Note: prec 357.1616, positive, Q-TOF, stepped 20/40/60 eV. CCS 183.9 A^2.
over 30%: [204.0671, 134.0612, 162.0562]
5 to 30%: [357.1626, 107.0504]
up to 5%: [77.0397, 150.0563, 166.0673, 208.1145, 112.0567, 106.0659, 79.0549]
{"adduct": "[M+H]+", "fragments": "204.0671 C11H10NO3+; 166.0673 C9H9FNO+", "formula": "C20H21FN2O3", "groups": "amide; lactam; benzene ring; aryl fluoride", "smiles": "CC(C)N(C(=O)CCN1C(=O)COc2ccccc21)c1ccc(F)cc1", "name": "N-(4-fluorophenyl)-3-(3-oxo-3,4-dihydro-2H-1,4-benzoxazin-4-yl)-N-(propan-2-yl)propanamide"}
